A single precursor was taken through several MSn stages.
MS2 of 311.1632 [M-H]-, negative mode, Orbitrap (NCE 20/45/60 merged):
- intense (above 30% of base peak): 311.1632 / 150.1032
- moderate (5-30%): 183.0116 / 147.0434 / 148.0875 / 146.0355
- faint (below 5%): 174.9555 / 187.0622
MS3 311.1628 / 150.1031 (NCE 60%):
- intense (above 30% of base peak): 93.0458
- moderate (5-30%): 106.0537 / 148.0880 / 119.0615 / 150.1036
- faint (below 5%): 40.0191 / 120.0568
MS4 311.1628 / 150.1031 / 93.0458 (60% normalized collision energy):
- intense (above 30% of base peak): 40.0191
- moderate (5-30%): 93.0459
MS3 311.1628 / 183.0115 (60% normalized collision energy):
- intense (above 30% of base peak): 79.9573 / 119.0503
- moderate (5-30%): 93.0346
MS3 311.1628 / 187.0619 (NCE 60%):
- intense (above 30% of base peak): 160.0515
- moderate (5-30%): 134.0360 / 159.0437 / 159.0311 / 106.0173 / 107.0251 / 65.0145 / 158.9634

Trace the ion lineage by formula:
C16H19N6O-, minus C8H7N3O gives C8H12N3-, minus C3H7N gives C5H5N2-
C16H19N6O-, minus C7H12N2 gives C9H7N4O-
{"formula": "C16H20N6O", "smiles": "COc1ccc2[nH]c(CN3CCC(c4ncc[nH]4)CC3)nc2n1"}
